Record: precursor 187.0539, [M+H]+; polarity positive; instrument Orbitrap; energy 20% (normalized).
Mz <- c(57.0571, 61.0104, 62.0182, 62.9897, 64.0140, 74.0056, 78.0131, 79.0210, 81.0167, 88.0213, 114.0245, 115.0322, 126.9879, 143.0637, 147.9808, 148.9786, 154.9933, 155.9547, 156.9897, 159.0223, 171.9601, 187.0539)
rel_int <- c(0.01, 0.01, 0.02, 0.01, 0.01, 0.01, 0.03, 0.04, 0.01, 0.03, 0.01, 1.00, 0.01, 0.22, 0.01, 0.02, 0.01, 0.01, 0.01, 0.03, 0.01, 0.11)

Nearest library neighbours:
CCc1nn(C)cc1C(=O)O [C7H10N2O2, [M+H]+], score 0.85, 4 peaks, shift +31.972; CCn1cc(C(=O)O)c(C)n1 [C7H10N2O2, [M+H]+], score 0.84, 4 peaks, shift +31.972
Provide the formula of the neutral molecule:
C7H10N2O2S
State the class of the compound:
Imidazoles
Please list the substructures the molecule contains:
imidazole
Structure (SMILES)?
CCOC(=O)n1ccn(C)c1=S
Name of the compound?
Carbimazole
